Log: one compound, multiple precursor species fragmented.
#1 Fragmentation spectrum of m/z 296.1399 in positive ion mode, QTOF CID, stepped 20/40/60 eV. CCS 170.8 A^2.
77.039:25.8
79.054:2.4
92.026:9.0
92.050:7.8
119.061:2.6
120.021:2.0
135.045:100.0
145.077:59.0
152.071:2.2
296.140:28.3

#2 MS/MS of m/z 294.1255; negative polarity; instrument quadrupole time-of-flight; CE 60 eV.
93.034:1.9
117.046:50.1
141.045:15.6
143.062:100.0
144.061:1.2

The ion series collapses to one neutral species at 295.1326 from 296.1399 as [M+H]+, 295.1328 from 294.1255 as [M-H]-.
Q: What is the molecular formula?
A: C17H17N3O2
Q: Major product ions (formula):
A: from the [M-H]- precursor, 143.062 C9H7N2-; 141.045 C9H5N2-; 117.046 C7H5N2-
Q: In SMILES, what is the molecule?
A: COc1ccccc1C(=O)NC(C)c1nc2ccccc2[nH]1
Q: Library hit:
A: N-[1-(1H-1,3-benzodiazol-2-yl)ethyl]-2-methoxybenzamide
